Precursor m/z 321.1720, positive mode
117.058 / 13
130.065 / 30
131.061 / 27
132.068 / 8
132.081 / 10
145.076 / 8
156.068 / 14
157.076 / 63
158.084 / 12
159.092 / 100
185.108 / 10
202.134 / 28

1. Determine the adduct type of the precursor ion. [M+H]+
2. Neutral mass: 320.1637
3. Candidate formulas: C11H22ClFN8 (+2.3 ppm), C9H21FN10S (-2.5 ppm), C19H20N4O (+3.2 ppm), C9H18F2N10O (+4.4 ppm); 16 CHNOPSFCl formulas within 5 ppm
4. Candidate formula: C19H20N4O
5. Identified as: iGOT1-01
6. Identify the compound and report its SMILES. O=C(Nc1ccccc1)N1CCN(c2cccc3[nH]ccc23)CC1
7. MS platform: Orbitrap ID-X
8. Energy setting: NCE 60
